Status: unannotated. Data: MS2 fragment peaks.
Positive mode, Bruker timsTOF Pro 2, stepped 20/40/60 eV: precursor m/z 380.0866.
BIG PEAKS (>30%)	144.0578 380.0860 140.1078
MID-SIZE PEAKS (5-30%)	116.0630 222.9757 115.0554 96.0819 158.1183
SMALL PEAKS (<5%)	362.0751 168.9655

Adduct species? [M+H]+. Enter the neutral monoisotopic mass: 379.0783. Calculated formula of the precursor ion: C18H23BrNO3+. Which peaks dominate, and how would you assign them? 362.0751 C18H21BrNO2+; 222.9757 C10H8BrO+; 158.1183 C8H16NO2+; 144.0578 C10H8O+; 140.1078 C8H14NO+; 116.0630 C9H8+; 115.0554 C9H7+; 96.0819 C6H10N+. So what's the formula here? C18H22BrNO3. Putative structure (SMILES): O=C(O)CCC1CCCN(C(=O)C2CC2c2cccc(Br)c2)C1.
